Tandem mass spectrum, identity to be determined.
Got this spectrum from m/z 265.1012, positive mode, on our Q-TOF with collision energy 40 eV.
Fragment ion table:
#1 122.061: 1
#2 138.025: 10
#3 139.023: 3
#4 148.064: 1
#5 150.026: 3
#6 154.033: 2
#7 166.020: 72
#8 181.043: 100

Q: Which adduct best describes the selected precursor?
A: [M+H]+
Q: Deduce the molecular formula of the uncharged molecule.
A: C13H16N2O2S
Q: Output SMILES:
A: COc1ccc2nc(NC(=O)CC(C)C)sc2c1
